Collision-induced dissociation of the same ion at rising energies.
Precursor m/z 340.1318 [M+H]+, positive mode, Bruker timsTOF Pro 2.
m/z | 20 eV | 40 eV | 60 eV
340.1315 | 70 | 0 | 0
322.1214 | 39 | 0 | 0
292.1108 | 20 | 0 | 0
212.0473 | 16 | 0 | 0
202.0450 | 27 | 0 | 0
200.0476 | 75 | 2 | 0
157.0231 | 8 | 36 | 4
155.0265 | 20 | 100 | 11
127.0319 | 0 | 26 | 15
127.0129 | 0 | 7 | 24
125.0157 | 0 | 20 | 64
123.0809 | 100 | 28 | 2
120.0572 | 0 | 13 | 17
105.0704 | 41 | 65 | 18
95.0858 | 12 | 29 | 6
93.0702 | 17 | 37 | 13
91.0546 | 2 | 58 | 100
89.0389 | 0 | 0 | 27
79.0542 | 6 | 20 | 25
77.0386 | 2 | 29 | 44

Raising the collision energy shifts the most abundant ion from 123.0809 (C8H11O+) to 91.0546 (C7H7+).
{"formula": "C17H22ClNO4", "smiles": "Cc1ccc(Cl)c(OCC(=O)NC2CC(O)C23CCOCC3)c1"}
